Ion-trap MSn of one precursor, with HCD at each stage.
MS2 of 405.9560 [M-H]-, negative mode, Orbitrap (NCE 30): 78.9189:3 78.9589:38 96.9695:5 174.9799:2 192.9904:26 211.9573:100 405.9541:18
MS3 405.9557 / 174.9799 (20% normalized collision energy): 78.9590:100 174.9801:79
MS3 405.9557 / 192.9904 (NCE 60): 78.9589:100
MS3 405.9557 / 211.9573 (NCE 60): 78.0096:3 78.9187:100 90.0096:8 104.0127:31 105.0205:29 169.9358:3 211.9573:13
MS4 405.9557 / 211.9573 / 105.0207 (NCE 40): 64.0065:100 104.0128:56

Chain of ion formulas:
C10H10BrN5O6P-, minus C5H6BrN5O gives C5H4O5P-
C10H10BrN5O6P-, minus C5H4BrN5 gives C5H6O6P-
C10H10BrN5O6P-, minus C5H7O6P gives C5H3BrN5-
Formula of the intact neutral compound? C10H11BrN5O6P. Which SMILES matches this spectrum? Nc1ncnc2c1nc(Br)n2C1OC2COP(=O)(O)OC2C1O. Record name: 8-Br-cAMP.
